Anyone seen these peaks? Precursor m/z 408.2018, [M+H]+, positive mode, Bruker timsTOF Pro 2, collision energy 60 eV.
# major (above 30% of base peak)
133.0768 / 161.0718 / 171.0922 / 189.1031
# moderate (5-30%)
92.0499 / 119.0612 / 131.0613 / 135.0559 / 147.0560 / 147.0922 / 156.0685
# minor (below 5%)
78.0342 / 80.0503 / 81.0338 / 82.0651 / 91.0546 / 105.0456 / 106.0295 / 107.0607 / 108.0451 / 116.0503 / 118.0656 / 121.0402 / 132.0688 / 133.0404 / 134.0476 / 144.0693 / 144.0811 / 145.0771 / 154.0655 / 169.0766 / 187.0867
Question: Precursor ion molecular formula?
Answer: C20H25F3N5O+
Question: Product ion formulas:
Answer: 189.1031 C11H13N2O+, 171.0922 C11H11N2+, 169.0766 C11H9N2+, 161.0718 C9H9N2O+, 147.0922 C9H11N2+, 147.0560 C8H7N2O+, 135.0559 C7H7N2O+, 92.0499 C6H6N+
Question: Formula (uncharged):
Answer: C20H24F3N5O
Question: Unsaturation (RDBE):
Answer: 10
Question: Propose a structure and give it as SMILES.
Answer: O=C(c1cccnc1N1CCCCC1)N1CCCC(n2nccc2C(F)(F)F)C1
